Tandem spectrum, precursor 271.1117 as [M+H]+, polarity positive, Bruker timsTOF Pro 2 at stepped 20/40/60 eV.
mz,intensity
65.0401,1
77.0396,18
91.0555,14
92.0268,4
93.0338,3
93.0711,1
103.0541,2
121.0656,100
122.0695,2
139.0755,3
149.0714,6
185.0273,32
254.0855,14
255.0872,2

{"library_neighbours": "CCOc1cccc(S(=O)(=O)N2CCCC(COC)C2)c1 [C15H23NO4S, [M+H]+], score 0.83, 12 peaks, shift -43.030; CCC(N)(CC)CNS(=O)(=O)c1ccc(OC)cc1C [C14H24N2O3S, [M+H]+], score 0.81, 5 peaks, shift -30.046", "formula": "C12H18N2O3S", "fragments": "254.0855 C12H16NO3S+; 185.0273 C8H9O3S+; 121.0656 C8H9O+; 91.0555 C7H7+; 77.0396 C6H5+", "smiles": "CCOc1cccc(S(=O)(=O)NC2CC(N)C2)c1"}
